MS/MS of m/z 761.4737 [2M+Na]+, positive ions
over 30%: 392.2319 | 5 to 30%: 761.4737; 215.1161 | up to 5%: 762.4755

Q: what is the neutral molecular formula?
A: C22H31N3O2
Q: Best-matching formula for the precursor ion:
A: C44H62N6NaO4+
Q: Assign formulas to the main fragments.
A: 392.2319 C22H31N3NaO2+, 215.1161 C11H16N2NaO+
Q: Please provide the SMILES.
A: Cc1ccc(C)c(NC(=O)CN(C)C(=O)NC23CC4CC(CC(C4)C2)C3)c1
Q: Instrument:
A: Bruker timsTOF Pro 2
Q: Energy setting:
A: stepped 20/40/60 eV
Q: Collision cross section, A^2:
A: 278.8
